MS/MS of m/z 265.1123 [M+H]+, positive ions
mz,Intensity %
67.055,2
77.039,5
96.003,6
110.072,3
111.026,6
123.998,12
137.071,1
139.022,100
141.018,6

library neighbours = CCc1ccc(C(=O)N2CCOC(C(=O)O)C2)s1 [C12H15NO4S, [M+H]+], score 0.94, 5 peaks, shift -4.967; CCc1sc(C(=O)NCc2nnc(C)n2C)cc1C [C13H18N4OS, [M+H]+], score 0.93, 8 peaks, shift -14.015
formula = C12H16N4OS
fragments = 139.022 C7H7OS+; 111.026 C6H7S+; 96.003 C5H4S+
groups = amide; thiophene
smiles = C(=O)(NCc1nncn1CC)c1ccc(CC)s1
instrument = Bruker timsTOF Pro 2
collision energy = 40 eV
ccs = 163.3
